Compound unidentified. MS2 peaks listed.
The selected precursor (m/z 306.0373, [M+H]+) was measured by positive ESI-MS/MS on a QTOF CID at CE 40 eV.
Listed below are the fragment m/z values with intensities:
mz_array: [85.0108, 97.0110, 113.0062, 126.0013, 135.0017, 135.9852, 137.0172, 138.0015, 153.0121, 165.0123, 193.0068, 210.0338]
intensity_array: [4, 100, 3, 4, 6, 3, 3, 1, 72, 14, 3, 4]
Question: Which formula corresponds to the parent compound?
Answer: C13H11N3O2S2
Question: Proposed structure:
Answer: O=C(Cn1cnc2ccsc2c1=O)NCc1cccs1
